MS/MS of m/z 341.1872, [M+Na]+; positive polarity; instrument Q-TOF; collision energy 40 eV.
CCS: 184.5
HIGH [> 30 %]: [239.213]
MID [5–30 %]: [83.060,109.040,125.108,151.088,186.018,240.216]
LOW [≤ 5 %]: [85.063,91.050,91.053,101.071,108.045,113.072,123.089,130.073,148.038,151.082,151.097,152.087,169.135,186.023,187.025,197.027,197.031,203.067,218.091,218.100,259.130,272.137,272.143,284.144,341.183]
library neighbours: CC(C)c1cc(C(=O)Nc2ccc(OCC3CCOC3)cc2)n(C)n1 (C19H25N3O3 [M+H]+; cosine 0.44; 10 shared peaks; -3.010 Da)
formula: C15H30N2O3S
fragments: 239.213 C14H27N2O+, 125.108 C7H13N2+, 113.072 C5H9N2O+, 108.045 C6H6NO+, 83.060 C4H7N2+
smiles: CC(C)CCC1CCCCN1C(=O)NC(C)CS(C)(=O)=O
